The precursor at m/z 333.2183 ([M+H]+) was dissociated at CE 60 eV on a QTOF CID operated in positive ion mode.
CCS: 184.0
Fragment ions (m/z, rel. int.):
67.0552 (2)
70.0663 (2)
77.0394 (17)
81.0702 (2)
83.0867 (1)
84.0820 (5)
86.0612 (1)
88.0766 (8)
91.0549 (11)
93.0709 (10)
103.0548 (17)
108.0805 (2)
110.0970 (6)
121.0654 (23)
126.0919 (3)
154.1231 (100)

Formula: C19H28N2O3
Smiles: CC(NC(=O)CC1(N2CCOCC2)CCCC1)c1cccc(O)c1
